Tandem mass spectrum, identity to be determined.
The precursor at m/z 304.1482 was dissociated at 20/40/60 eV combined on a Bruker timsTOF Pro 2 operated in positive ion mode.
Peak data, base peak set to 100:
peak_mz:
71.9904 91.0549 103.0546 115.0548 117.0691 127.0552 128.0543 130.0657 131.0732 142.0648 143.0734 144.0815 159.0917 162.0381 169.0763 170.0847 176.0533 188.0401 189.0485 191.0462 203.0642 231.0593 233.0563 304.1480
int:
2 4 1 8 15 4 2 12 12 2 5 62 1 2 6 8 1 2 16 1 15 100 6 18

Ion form [M+H]+; neutral M computed as 304.1482 - 1.0073 = 303.1409.
Exam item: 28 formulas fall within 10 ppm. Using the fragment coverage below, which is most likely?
C16H21N3OS +1.3 ppm, 97%
C11H16F3N7 -3.3 ppm, 86%
C18H22ClNO +6.4 ppm, 95%
C9H18FN9S +6.4 ppm, 97%
C17H22NO2P +7.0 ppm, 95%
Fragment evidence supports C16H21N3OS and C9H18FN9S equally; accepted formula C16H21N3OS at +1.3 ppm with RDBE 8.
Product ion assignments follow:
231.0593 C12H11N2OS+, loss of diethylamine (C4H11N)
203.0642 C11H11N2S+, loss of C5H11NO
189.0485 C10H9N2S+, loss of C6H13NO
91.0549 C7H7+, loss of C9H15N3OS
Annotation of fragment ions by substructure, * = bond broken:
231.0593 *C(=O)CSc1nccn1-c1cccc(C)c1
203.0642 *CSc1nccn1-c1cccc(C)c1
189.0485 *Sc1nccn1-c1cccc(C)c1
91.0549 *c1cccc(C)c1
Candidate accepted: CCN(CC)C(=O)CSc1nccn1-c1cccc(C)c1, C16H21N3OS.
